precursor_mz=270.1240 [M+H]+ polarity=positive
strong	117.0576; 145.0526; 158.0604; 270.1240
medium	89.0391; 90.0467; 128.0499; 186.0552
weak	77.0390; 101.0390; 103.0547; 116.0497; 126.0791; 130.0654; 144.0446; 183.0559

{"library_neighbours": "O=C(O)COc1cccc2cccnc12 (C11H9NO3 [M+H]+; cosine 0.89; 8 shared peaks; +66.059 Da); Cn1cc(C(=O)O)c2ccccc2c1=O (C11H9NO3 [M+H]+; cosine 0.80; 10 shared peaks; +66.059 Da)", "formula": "C15H15N3O2", "fragments": "158.0604 C10H8NO+; 145.0526 C9H7NO+; 117.0576 C8H7N+", "groups": "benzene ring, pyridine", "smiles": "CC(C)c1nnc(COc2cccc3cccnc23)o1", "instrument": "Bruker timsTOF Pro 2", "collision_energy": "20/40/60 eV combined", "ccs": "161.6"}
